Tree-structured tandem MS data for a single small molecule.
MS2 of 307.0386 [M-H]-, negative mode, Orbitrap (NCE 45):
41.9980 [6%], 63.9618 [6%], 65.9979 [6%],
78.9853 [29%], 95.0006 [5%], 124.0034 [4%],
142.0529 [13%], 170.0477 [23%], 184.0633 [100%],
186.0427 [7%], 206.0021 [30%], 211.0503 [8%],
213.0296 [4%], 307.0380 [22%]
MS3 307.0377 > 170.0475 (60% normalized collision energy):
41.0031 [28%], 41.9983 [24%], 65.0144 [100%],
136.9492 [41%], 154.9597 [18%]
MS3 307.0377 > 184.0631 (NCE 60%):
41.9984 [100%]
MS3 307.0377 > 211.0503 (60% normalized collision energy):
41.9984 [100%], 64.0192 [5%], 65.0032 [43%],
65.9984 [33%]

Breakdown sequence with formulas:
C13H11N2O5S- -(C3H5O4S)-> C10H6N2O-
C13H11N2O5S- -(C2H3O4S)-> C11H8N2O-
C13H11N2O5S- -(CH4O3S)-> C12H7N2O2-
Molecular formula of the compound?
C13H12N2O5S
Which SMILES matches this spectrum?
COC(=O)c1c(S(C)(=O)=O)[nH]c(-c2ccccc2)nc1=O
